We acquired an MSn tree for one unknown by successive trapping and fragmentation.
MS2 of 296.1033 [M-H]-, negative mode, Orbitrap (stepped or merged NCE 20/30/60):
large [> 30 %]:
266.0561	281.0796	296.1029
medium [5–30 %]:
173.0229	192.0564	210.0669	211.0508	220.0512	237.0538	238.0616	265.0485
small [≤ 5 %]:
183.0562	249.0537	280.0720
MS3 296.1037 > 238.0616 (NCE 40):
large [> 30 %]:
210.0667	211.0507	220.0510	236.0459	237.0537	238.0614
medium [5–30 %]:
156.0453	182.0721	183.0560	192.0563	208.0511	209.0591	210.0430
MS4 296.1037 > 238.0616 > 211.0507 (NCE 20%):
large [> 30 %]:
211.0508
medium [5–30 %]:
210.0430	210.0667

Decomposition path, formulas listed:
C16H14N3O3- -(C3H6O)-> C13H8N3O2- -(CHN)-> C12H7N2O2-
Elemental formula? C16H15N3O3
Q: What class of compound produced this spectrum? Benzodiazines
Any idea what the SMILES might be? COc1cc2ncnc(Nc3ccc(O)cc3)c2cc1OC
Library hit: JANEX-1
